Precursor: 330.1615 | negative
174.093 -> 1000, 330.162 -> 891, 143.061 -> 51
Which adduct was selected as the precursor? [M-H]-
Which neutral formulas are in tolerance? C10H26FN5O4S (-0.5 ppm), C21H21N3O (+0.9 ppm), C15H26ClN3O3 (+7.6 ppm); 34 CHNOPSFCl formulas within 10 ppm
Empirical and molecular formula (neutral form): C21H21N3O
Compute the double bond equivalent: 13
Compound: 2-(2-methylphenyl)-N-[(5-phenyl-1H-imidazol-2-yl)methyl]cyclopropane-1-carboxamide
Any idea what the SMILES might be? Cc1ccccc1C1CC1C(=O)NCc1ncc(-c2ccccc2)[nH]1
Instrument: Bruker timsTOF Pro 2
CE: 20/40/60 eV combined
Collision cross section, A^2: 190.9
